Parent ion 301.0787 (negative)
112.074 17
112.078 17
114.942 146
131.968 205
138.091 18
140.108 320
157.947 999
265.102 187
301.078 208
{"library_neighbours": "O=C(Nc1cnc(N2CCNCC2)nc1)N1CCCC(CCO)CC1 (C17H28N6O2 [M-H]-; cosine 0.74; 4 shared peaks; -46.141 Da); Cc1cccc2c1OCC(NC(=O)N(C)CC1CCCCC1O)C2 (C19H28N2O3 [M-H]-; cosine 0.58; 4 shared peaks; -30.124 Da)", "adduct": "[M-H]-", "candidate_formulas": "C13H19ClN2O2S (+1.3 ppm), C12H19N2O3PS (+1.9 ppm), C11H15FN4O3S (+3.6 ppm), C11H10N8O3 (-5.3 ppm), C15H20Cl2O2 (+6.4 ppm); 55 CHNOPSFCl formulas within 10 ppm", "formula": "C13H19ClN2O2S", "fragments": "265.102 C13H17N2O2S-; 157.947 C5HClNOS-; 140.108 C8H14NO-; 131.968 C4H3ClNS-; 114.942 C4ClS-", "rdbe": "5", "smiles": "O=C(Nc1ccsc1Cl)N1CCCC(CCO)CC1", "instrument": "Bruker timsTOF Pro 2", "collision_energy": "40 eV", "ccs": "167.5"}
